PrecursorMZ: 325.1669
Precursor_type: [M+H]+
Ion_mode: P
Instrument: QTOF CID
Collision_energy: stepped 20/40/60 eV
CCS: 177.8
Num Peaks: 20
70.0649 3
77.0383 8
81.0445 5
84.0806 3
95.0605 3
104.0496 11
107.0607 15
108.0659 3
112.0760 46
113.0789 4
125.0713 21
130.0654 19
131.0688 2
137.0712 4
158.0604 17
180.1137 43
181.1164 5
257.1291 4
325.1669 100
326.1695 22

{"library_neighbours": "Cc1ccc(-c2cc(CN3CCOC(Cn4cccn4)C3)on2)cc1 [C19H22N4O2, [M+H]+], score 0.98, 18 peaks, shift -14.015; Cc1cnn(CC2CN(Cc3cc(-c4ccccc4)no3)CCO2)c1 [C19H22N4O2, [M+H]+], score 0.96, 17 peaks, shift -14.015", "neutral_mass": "324.1586", "candidate_formulas": "C13H23F3N4S (+0.2 ppm), C18H20N4O2 (+3.1 ppm), C10H25ClN8S (-4.7 ppm), C15H24N4O2S (-7.3 ppm); 33 CHNOPSFCl formulas within 10 ppm", "formula": "C18H20N4O2", "precursor_ion": "C18H21N4O2+", "fragments": "180.1137 C9H14N3O+, 158.0604 C10H8NO+, 130.0654 C9H8N+, 125.0713 C6H9N2O+, 112.0760 C6H10NO+", "smiles": "c1c(-c2ccccc2)noc1CN1CCOC(Cn2cccn2)C1"}
